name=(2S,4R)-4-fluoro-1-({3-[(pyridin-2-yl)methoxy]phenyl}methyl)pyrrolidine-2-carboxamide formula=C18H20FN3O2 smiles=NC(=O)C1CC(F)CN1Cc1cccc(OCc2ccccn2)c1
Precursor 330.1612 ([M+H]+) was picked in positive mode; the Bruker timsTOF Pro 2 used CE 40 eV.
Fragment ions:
92.0501 8
93.0576 3
154.0662 5
155.0738 4
168.0818 5
169.0887 3
170.0973 39
180.0815 7
181.0889 5
183.0689 11
196.0768 14
198.0919 100
Collision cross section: 169.7
